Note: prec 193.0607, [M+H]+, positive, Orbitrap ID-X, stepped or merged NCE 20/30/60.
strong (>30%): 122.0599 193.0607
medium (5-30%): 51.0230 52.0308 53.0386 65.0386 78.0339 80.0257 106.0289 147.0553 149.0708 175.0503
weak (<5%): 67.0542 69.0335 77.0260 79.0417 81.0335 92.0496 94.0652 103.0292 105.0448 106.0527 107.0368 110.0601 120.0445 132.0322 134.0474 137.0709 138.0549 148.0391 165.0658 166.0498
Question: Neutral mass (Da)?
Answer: 192.0535
Question: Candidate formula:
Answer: C9H8N2O3
Question: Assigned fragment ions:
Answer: 175.0503 C9H7N2O2+; 149.0708 C8H9N2O+; 147.0553 C8H7N2O+; 134.0474 C7H6N2O+; 106.0527 C6H6N2+
Question: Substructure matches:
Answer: carboxylic acid, methoxy, pyridine, pyrazole
Question: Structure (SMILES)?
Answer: COc1ccc2c(C(=O)O)cnn2c1
